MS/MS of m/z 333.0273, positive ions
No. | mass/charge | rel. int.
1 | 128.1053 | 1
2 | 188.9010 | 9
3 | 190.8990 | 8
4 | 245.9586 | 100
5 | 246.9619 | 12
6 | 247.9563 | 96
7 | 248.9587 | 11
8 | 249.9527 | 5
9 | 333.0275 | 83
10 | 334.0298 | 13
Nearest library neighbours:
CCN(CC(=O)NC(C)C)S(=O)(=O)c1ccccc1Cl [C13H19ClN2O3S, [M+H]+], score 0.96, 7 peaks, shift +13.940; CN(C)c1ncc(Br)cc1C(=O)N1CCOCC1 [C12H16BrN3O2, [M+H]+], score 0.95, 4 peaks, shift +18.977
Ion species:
[M+H]+
Chemical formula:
C12H17BrN2O2S
What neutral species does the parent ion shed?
C4H9NO (morpholine) to 245.9586
Which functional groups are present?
amide; tertiary amine; morpholine; thiophene; aryl bromide
Write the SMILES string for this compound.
CC(CNC(=O)c1csc(Br)c1)N1CCOCC1
Compound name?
5-bromo-N-[2-(morpholin-4-yl)propyl]thiophene-3-carboxamide
MS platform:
Bruker timsTOF Pro 2
Energy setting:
20 eV
Collision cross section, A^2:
167.3
